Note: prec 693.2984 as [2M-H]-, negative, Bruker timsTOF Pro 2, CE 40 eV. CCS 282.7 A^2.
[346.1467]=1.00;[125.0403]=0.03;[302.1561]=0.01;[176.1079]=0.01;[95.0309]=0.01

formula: C19H22FNO4
precursor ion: C38H43F2N2O8-
fragments: 125.0403 C7H6FO-
groups: carboxylic acid; amide; benzene ring; piperidine; aryl fluoride
smiles: O=C(O)C12CC(C(=O)N3CCC(OCc4ccc(F)cc4)CC3)(C1)C2
name: 3-{4-[(4-fluorophenyl)methoxy]piperidine-1-carbonyl}bicyclo[1.1.1]pentane-1-carboxylic acid
